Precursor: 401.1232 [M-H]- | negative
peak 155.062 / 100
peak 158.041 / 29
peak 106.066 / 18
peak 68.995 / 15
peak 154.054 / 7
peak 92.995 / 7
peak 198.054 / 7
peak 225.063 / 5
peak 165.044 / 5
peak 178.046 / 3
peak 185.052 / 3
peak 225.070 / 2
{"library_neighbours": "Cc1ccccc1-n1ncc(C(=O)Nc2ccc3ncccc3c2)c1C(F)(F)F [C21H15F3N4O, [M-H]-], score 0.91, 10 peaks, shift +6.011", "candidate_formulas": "C20H17F3N4O2 (+0.3 ppm), C15H29ClFN2O3PS (-1.1 ppm), C15H18N10O2S (-7.5 ppm); 171 CHNOPSFCl formulas within 10 ppm", "formula": "C20H17F3N4O2", "fragments": "225.063 C11H8F3N2-; 155.062 C10H7N2-; 154.054 C10H6N2-; 106.066 C7H8N-; 68.995 CF3-", "smiles": "Cc1ccccc1-n1ncc(C(=O)Nc2ccc(CC(N)=O)cc2)c1C(F)(F)F", "instrument": "Bruker timsTOF Pro 2", "collision_energy": "60 eV", "ccs": "199.4"}
